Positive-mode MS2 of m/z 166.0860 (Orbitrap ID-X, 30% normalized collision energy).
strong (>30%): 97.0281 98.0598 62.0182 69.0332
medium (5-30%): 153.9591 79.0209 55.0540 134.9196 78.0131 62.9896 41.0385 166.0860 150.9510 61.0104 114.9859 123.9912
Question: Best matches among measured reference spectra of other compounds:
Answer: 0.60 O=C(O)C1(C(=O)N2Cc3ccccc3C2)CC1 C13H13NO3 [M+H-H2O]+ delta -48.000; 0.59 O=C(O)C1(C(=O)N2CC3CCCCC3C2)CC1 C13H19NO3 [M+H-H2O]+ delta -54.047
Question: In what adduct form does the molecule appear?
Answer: [M+H-H2O]+
Question: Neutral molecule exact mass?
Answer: 183.0895
Question: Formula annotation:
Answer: C9H13NO3
Question: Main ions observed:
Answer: 98.0598 C5H8NO+, 97.0281 C5H5O2+, 69.0332 C4H5O+, 55.0540 C4H7+, 41.0385 C3H5+
Question: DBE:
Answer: 4
Question: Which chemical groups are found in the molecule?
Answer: carboxylic acid; amide; pyrrolidine
Question: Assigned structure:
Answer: O=C(O)C1(C(=O)N2CCCC2)CC1
Question: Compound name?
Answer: 1-(pyrrolidine-1-carbonyl)cyclopropane-1-carboxylic acid
